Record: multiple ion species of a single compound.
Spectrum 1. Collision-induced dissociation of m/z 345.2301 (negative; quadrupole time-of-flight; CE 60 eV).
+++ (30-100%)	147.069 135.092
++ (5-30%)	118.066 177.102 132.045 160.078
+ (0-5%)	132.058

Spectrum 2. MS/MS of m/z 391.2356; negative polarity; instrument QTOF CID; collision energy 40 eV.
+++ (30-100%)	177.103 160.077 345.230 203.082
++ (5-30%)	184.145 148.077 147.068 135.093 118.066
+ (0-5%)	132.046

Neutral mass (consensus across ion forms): 346.2374 from 345.2301 as [M-H]-; 346.2374 from 391.2356 as [M+HCOO]-
{"formula": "C19H30N4O2", "fragments": "from the [M+HCOO]- precursor, 345.230 C19H29N4O2-, 203.082 C11H11N2O2-, 184.145 C9H18N3O-, 177.103 C10H13N2O-, 160.077 C10H10NO-", "smiles": "CCCN1CCC(NC(=O)NCCc2ccc(NC(C)=O)cc2)CC1"}
